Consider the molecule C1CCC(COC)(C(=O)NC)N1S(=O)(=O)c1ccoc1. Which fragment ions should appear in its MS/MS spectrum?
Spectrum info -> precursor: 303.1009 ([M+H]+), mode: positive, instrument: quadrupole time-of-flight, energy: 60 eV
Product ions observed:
MAJOR: [80.050 [C5H6N+] 82.066 [C5H8N+] 83.013 [C4H3O2+] 98.061 [C5H8NO+] 114.092 [C6H12NO+] 130.980 [C4H3O3S+]]
MODERATE: [67.043 [C4H5N+] 68.050 [C4H6N+] 97.053 [C5H7NO+] 112.077 [C6H10NO+] 120.082]
CCS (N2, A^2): 159.8
